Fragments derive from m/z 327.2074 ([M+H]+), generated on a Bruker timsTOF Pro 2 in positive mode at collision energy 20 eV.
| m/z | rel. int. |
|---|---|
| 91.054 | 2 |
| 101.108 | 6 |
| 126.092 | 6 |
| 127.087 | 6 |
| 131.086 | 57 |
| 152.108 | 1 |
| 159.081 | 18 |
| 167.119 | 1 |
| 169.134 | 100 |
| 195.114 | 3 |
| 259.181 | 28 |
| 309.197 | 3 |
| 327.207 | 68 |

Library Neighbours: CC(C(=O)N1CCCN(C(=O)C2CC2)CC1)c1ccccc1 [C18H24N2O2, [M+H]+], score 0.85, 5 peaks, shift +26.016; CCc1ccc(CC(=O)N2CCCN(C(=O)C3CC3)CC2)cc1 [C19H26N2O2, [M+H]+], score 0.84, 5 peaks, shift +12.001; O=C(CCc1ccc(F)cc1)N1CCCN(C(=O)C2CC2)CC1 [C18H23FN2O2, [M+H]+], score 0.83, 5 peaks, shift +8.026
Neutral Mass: 326.1994
Formula: C20H26N2O2
Smiles: O=C(C1CC1)N1CCCN(C(=O)C(c2ccccc2)C2CC2)CC1
Name: 1-(4-cyclopropanecarbonyl-1,4-diazepan-1-yl)-2-cyclopropyl-2-phenylethan-1-one
